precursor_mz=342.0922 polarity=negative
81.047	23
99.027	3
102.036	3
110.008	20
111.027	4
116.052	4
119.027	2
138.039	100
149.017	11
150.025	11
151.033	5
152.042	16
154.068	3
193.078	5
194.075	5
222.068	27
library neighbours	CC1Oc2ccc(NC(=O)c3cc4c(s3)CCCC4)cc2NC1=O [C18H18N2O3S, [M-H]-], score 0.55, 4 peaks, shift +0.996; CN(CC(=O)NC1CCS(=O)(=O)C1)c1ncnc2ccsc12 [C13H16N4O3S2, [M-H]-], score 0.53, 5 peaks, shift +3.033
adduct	[M-H]-
candidate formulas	C17H17N3O3S (+1.2 ppm), C13H23ClFNO4S (-7.5 ppm), C10H18FN3O9 (-9.4 ppm); 76 CHNOPSFCl formulas within 10 ppm
formula	C17H17N3O3S
fragments	152.042 C7H8N2S-, 151.033 C7H7N2S-, 149.017 C7H5N2S-, 138.039 C7H8NS-, 110.008 C5H4NS-
smiles	C=CCN(C(=O)c1ccc(C(=O)O)cn1)c1nc2c(s1)CCCC2
instrument	Bruker timsTOF Pro 2
collision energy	60 eV
ccs	192.7
